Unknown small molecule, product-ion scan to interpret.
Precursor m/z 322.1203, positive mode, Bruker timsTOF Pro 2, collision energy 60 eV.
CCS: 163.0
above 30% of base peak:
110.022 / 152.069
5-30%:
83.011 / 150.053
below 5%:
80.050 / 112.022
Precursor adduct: [M+H]+
Monoisotopic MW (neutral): 321.1123
Annotated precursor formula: C13H19F3N3OS+
What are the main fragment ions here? 152.069 C6H9F3N+; 150.053 C6H7F3N+; 110.022 C3H3F3N+; 83.011 C2H2F3+
Identify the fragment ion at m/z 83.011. C2H2F3+
Which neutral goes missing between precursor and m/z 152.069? C7H10N2OS
Neutral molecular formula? C13H18F3N3OS
Equivalents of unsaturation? 5
Which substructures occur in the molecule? amide; tertiary amine; pyrrolidine; thiazole; trifluoromethyl
Identify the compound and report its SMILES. CN(CCc1nccs1)C(=O)C1CCCN1CC(F)(F)F
So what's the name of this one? N-methyl-N-[2-(1,3-thiazol-2-yl)ethyl]-1-(2,2,2-trifluoroethyl)pyrrolidine-2-carboxamide
